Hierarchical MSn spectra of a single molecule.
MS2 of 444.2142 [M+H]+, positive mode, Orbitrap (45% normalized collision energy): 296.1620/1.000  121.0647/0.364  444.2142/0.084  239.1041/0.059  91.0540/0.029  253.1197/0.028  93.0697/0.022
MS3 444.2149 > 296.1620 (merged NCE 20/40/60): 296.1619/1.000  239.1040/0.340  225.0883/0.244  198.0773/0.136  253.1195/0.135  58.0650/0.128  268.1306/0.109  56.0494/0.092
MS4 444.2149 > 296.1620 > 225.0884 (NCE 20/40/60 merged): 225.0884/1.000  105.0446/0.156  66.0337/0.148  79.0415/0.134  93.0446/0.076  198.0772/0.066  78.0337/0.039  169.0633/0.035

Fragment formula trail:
C24H26N7O2+ -(C9H8O2)-> C15H18N7+ -(C4H9N)-> C11H9N6+
{"formula": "C24H25N7O2", "smiles": "COc1ccccc1CC(=O)N1CCCN(c2ccc3nnc(-c4cccnc4)n3n2)CC1"}
